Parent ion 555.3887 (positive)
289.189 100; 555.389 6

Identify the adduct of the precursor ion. [2M+Na]+
How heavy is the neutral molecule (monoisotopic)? 266.1994
Deduce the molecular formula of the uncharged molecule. C15H26N2O2
Major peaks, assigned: 289.189 C15H26N2NaO2+
Which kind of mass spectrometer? Bruker timsTOF Pro 2
CE: 20 eV
CCS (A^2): 231.6
